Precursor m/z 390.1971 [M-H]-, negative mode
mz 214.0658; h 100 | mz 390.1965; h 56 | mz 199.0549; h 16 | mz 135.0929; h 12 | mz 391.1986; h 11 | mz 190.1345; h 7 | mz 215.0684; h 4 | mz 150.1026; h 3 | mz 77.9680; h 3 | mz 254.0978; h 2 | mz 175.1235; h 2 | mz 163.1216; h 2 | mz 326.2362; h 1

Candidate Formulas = C19H29N5O2S (+0.5 ppm), C16H33ClF3N3S (+2.0 ppm), C16H27F2N5O4 (+3.2 ppm), C11H28ClF2N9O2 (+5.4 ppm); 65 CHNOPSFCl formulas within 10 ppm
Formula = C19H29N5O2S
Smiles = CC1CCCc2nc(S(=O)(=O)NC3CCc4nc(C(C)(C)C)cn4C3)cn21
Instrument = Bruker timsTOF Pro 2
Collision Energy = 40 eV
Ccs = 209.4
